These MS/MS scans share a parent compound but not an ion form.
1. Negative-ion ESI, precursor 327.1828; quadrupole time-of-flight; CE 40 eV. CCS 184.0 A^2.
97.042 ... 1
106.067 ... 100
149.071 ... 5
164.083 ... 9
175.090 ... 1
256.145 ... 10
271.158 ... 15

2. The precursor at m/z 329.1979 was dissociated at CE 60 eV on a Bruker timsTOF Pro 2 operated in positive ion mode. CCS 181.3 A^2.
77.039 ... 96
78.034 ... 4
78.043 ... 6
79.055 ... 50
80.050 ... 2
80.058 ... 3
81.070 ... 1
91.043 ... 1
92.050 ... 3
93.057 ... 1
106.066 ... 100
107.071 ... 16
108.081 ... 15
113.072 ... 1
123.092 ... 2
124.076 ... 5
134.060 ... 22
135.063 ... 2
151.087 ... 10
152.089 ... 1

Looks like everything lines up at 328.1901 from 327.1828 as [M-H]-, 328.1906 from 329.1979 as [M+H]+ neutral.
Anyone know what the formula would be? C18H24N4O2
Fragment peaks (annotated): from the [M-H]- precursor, 271.158 C15H19N4O-; 164.083 C8H10N3O-; 149.071 C8H9N2O-; 106.067 C7H8N-
Connectivity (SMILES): CCc1nnc(CC2CCC(NC(=O)c3c(C)cncc3C)C2)o1
